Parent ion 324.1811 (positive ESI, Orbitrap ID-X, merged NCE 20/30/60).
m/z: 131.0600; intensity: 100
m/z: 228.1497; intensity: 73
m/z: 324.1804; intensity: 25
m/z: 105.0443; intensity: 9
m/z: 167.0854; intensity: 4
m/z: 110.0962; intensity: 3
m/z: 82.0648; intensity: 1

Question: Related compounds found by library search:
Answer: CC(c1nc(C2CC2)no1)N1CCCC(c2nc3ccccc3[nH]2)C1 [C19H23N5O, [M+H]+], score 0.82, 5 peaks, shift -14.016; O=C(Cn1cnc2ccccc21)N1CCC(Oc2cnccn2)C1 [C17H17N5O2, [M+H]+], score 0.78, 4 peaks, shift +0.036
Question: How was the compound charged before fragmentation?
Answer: [M+H]+
Question: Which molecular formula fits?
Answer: C18H21N5O
Question: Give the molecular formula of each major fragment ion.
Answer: 228.1497 C14H18N3+, 131.0600 C8H7N2+, 105.0443 C6H5N2+
Question: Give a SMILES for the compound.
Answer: c1ccn2cc(CN3CCC(COc4cnccn4)CC3)nc2c1
